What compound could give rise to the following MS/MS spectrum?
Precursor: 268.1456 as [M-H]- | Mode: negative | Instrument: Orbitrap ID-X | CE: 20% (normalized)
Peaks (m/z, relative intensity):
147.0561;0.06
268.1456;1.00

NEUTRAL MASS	269.1528
FRAGMENTS	147.0561 C8H7N2O-
FORMULA	C16H19N3O
SMILES	C1(C(=O)Nc2ccc(C)c(C)c2)CC1c1cncn1C
NAME	rac-(1R,2R)-N-(3,4-dimethylphenyl)-2-(1-methyl-1H-imidazol-5-yl)cyclopropane-1-carboxamide
